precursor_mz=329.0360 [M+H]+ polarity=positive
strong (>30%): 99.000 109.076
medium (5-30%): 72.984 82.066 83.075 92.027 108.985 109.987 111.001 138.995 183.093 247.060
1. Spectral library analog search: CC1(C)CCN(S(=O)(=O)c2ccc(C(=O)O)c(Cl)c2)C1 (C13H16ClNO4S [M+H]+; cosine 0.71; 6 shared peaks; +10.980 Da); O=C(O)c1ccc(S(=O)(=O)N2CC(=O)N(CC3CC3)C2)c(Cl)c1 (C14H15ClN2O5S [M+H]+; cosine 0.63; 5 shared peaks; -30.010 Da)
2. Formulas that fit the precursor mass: C13H13ClN2O4S (+0.8 ppm), C8H14Cl2N6O2S (+3.4 ppm), C10H17ClN2O4S2 (-9.5 ppm); 111 CHNOPSFCl formulas within 10 ppm
3. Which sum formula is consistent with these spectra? C13H13ClN2O4S
4. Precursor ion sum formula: C13H14ClN2O4S+
5. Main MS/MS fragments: 138.995 C5H3N2OS+, 111.001 C4H3N2S+, 109.076 C6H9N2+, 83.075 C5H9N+, 82.066 C5H8N+
6. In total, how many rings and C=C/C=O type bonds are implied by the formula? 8
7. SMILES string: N#CC1CCN(S(=O)(=O)c2ccc(C(=O)O)c(Cl)c2)CC1
8. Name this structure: 2-chloro-4-[(4-cyanopiperidin-1-yl)sulfonyl]benzoic acid
9. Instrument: Bruker timsTOF Pro 2
10. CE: 60 eV
11. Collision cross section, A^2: 173.7
